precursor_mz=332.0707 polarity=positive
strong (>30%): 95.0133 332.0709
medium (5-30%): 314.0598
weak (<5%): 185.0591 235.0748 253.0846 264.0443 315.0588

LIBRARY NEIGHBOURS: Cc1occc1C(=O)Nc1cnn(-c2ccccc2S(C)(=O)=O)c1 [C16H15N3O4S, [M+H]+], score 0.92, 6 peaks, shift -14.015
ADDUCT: [M+H]+
FORMULA: C15H13N3O4S
NEUTRAL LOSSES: H2O (water) to 314.0598
SMILES: o1ccc(C(=O)Nc2cnn(-c3ccccc3S(C)(=O)=O)c2)c1
INSTRUMENT: Bruker timsTOF Pro 2
COLLISION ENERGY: stepped 20/40/60 eV
CCS: 175.1
